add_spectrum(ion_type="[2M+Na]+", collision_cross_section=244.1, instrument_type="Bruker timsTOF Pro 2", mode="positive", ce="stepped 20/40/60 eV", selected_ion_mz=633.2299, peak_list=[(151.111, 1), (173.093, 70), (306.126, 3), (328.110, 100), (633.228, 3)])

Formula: C15H19N3O2S
Smiles: C1CC(c2nnc(CS(=O)c3ccc(OC)cc3)n2C)C1
